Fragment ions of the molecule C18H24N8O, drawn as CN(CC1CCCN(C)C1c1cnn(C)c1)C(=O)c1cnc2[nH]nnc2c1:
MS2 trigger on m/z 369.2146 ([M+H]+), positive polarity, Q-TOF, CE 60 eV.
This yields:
• 91.0288: I = 40 C5H3N2+
• 94.0651: I = 23 C6H8N+
• 95.0604: I = 100 C5H7N2+
• 106.0653: I = 9 C7H8N+
• 107.0730: I = 11 C7H9N+
• 108.0807: I = 21 C7H10N+
• 110.0966: I = 12 C7H12N+
• 119.0241: I = 72
• 119.0601: I = 10 C7H7N2+
• 120.0683: I = 17 C7H8N2+
• 135.0920: I = 38 C8H11N2+
• 147.0300: I = 19 C6H3N4O+
